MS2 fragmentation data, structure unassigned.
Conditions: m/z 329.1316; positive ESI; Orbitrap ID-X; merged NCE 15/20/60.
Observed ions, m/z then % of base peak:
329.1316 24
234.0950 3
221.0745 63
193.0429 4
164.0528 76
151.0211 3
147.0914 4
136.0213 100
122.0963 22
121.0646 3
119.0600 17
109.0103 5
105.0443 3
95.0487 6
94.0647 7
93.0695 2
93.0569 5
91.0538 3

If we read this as [M+H]+, the neutral should be 329.1316 - 1.0073 = 328.1243 Da.
Formula: C18H20N2O2S, -0.7 ppm, RDBE 10 (one of 28 candidates at 5 ppm).
My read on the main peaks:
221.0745 C11H13N2OS+, loss of C7H8O
164.0528 C9H10NS+, loss of C9H11NO2
136.0213 C7H6NS+, loss of C11H15NO2
122.0963 C8H12N+, loss of C10H9NO2S
95.0487 C6H7O+, loss of C12H14N2OS
94.0647 C6H8N+, loss of C12H13NO2S
93.0569 C6H7N+, loss of C12H14NO2S
Give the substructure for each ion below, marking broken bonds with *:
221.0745 *CC(=O)NC(=S)N(CC)c1ccccc1
164.0528 *C(=S)N(CC)c1ccccc1
136.0213 *C(=S)N(*)c1ccccc1
122.0963 *N(CC)c1ccccc1
Compound: N-[ethyl(phenyl)carbamothioyl]-2-(4-methylphenoxy)acetamide. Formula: C18H20N2O2S. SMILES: c1(OCC(=O)NC(=S)N(CC)c2ccccc2)ccc(C)cc1.
Closely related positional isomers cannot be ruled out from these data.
